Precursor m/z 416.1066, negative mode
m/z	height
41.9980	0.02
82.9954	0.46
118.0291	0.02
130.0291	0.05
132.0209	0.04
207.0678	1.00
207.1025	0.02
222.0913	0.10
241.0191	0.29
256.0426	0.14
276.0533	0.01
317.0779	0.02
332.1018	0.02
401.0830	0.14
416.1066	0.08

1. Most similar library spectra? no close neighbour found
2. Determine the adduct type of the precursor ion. [M-H]-
3. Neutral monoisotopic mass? 417.1147
4. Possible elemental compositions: C23H19N3O3S (-2.0 ppm), C16H30ClFNO2PS2 (+2.5 ppm), C14H18F2N7O4P (+3.1 ppm), C19H15N9OS (+4.4 ppm); 104 CHNOPSFCl formulas within 5 ppm
5. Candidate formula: C23H19N3O3S
6. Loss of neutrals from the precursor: CH3 (a methyl radical) to 401.0830
7. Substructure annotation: amide; methoxy; benzene ring; thiophene
8. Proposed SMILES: COc1ccc(-c2c(NC(=O)c3cccs3)n(-c3ccccc3)nc(C)c2=O)cc1
9. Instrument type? Orbitrap ID-X
10. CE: NCE 45
